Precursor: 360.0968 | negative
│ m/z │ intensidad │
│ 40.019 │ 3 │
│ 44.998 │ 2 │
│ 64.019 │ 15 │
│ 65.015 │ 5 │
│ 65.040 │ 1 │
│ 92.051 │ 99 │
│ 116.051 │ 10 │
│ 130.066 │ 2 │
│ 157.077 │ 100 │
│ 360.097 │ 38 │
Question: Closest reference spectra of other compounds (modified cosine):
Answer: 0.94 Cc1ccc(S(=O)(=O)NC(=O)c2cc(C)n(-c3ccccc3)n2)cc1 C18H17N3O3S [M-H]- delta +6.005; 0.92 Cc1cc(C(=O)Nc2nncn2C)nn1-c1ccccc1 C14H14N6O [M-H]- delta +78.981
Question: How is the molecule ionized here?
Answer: [M-H]-
Question: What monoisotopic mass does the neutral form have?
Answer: 361.1038
Question: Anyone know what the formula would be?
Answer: C18H14F3N3O2
Question: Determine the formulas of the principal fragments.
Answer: 157.077 C10H9N2-; 92.051 C6H6N-; 64.019 C4H2N-
Question: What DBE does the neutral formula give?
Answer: 12
Question: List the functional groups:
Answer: amide; benzene ring; pyrazole; aryl fluoride
Question: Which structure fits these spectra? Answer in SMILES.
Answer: Cc1cc(C(=O)Nc2ccc(OC(F)F)c(F)c2)nn1-c1ccccc1
Question: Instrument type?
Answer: Orbitrap ID-X, MSn scans merged into one pseudo-MS2
Question: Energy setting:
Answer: NCE 20/40/45/60 merged
